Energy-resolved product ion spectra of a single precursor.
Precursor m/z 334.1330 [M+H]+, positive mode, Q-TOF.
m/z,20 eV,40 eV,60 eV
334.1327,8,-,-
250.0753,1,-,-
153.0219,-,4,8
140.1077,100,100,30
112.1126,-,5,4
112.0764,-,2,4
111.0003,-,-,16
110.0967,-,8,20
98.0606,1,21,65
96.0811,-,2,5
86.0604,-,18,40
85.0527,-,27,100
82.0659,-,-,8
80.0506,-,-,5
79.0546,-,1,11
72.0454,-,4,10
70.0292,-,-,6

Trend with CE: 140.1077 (C8H14NO+) dominant early, 85.0527 (C4H7NO+) dominant late.
Formula: C17H20ClN3O2. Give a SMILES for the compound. C1OCCN(CCc2nc(-c3cccc(Cl)c3)no2)C1C1CC1.
